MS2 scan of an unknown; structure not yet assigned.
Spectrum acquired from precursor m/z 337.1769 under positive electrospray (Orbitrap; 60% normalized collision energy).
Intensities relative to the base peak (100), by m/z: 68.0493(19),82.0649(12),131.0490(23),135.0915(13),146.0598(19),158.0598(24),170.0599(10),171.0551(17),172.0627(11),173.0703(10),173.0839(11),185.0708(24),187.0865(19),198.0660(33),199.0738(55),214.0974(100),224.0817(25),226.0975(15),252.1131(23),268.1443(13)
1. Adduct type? [M+H]+
2. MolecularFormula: C18H20N6O
3. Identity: 3-(2-methoxyphenyl)-6-[4-(1H-1,2,3-triazol-1-yl)piperidin-1-yl]pyridazine
4. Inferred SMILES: c1cc(-c2ccccc2OC)nnc1N1CCC(n2ccnn2)CC1
